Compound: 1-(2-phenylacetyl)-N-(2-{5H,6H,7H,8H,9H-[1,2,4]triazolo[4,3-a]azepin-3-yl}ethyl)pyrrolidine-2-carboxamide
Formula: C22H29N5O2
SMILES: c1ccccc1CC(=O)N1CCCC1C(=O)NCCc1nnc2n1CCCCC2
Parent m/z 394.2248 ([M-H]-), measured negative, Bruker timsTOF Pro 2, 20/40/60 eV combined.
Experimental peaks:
95.0487:4 96.0561:2 113.0717:12 117.0345:2 150.1035:11 276.1842:100 394.2254:20
CCS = 197.2
